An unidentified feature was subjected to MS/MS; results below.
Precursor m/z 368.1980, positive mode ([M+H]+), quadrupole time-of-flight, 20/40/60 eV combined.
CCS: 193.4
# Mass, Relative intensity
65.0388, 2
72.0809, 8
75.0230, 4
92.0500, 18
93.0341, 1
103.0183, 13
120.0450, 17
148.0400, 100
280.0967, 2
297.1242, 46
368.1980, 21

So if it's [M+H]+, the molecule itself is 368.1980 - 1.0073 = 367.1907 Da.
10 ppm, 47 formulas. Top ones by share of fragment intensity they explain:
C21H25N3O3 +3.1 ppm, 100%
C16H26ClN7O +5.4 ppm, 100%
C15H26N7O2P +5.9 ppm, 100%
Result: C21H25N3O3 (+3.1 ppm, RDBE 11). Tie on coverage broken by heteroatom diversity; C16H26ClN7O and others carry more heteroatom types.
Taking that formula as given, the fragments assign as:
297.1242 C17H17N2O3+, loss of pyrrolidine (C4H9N)
148.0400 C8H6NO2+, loss of C13H20N2O
120.0450 C7H6NO+, loss of C14H20N2O2
103.0183 C7H3O+, loss of C14H23N3O2
92.0500 C6H6N+, loss of C15H20N2O3
75.0230 C6H3+, loss of C15H23N3O3
72.0809 C4H10N+, loss of C17H16N2O3
Formula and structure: C21H25N3O3; COc1cccc(C(CNC(=O)c2cccc(C(N)=O)c2)N2CCCC2)c1
